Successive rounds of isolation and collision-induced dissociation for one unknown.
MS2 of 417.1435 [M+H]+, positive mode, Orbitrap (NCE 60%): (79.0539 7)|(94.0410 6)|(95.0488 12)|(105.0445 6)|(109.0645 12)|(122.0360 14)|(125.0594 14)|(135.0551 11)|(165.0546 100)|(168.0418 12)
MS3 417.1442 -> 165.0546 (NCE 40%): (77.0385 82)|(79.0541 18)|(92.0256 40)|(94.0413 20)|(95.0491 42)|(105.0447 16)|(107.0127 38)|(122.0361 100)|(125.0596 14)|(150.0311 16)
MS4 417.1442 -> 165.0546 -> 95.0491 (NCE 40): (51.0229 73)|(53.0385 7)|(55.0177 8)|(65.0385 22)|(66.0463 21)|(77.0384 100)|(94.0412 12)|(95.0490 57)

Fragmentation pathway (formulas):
C24H21N2O5+ -(C15H12N2O2)-> C9H9O3+ -(C3H2O2)-> C6H7O+
- What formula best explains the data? C24H20N2O5
- Identify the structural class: Organooxygen compounds
- Which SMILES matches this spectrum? COc1ccc(OC)c(C(=O)c2oc3cc(NC(=O)c4ccccn4)ccc3c2C)c1
